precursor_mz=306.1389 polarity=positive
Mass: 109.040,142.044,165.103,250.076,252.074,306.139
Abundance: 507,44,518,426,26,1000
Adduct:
[M+H]+
Enter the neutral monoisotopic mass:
305.1310
Which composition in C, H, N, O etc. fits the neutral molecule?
C14H19N5OS
Name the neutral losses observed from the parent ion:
C4H8 (butene) to 250.076
Identified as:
1-tert-butyl-N-(5-cyclopropyl-1,3,4-thiadiazol-2-yl)-5-methyl-1H-pyrazole-4-carboxamide
SMILES:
n1nc(NC(=O)c2cnn(C(C)(C)C)c2C)sc1C1CC1
Instrument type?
Bruker timsTOF Pro 2
CE:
20 eV
Collision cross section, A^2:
178.4
